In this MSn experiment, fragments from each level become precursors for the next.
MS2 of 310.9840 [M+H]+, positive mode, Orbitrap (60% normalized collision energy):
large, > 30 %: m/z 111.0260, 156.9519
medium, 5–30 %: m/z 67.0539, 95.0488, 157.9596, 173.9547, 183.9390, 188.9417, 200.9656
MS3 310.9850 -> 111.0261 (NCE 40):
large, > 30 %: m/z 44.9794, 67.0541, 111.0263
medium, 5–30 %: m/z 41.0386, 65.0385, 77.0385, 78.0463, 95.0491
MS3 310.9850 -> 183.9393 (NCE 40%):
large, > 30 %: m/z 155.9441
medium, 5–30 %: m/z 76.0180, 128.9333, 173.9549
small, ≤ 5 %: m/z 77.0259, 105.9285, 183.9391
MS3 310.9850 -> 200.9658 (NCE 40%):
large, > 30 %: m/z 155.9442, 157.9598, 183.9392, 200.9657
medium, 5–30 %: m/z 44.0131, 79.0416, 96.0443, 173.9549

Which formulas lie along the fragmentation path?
C12H12BrN2OS+ -(C6H5BrN2O)-> C6H7S+
C12H12BrN2OS+ -(C6H9NS)-> C6H3BrNO+
C12H12BrN2OS+ -(C6H6S)-> C6H6BrN2O+
1. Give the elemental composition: C12H11BrN2OS
2. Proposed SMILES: O=C(NCCc1cccs1)c1cncc(Br)c1
3. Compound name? 5-bromo-N-[2-(2-thienyl)ethyl]nicotinamide
